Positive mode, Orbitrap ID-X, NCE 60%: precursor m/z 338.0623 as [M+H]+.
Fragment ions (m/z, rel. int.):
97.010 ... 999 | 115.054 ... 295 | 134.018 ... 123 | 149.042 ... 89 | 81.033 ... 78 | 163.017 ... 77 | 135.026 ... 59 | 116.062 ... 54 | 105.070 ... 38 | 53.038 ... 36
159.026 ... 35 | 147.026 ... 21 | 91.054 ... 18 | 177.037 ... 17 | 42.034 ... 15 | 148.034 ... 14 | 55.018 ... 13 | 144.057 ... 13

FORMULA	C14H15N3O3S2
SMILES	C(c1cccs1)N(Cc1ccoc1)S(=O)(=O)c1cn(C)cn1
